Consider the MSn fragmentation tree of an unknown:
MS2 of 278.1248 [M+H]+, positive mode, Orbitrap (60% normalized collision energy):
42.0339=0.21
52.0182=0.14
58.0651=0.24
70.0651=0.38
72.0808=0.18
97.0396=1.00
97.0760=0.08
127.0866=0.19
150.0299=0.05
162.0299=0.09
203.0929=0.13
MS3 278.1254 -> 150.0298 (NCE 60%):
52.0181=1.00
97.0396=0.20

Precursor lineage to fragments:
C12H16N5O3+ -(C6H12N2O)-> C6H4N3O2+
Which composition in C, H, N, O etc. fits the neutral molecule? C12H15N5O3. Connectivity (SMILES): N1(C)C(=O)CN(C(=O)c2nccnc2C(N)=O)CC1C.
